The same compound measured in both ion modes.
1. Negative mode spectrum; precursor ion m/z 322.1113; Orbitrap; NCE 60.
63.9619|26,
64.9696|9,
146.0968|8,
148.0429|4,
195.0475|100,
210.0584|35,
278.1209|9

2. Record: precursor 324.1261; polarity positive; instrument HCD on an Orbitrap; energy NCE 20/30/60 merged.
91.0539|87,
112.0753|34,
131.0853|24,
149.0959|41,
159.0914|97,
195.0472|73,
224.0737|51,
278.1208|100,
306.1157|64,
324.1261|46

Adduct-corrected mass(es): 323.1186 from 322.1113 as [M-H]-, 323.1188 from 324.1261 as [M+H]+.
Candidate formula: C16H21NO4S
Determine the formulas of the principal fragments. from the [M-H]- precursor, 278.1209 C15H20NO2S-, 210.0584 C10H12NO2S-, 195.0475 C10H11O2S-, 64.9696 HO2S-, 63.9619 O2S-
Deduced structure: O=C(O)C1CCN(S(=O)(=O)c2ccc3c(c2)CCCC3)CC1
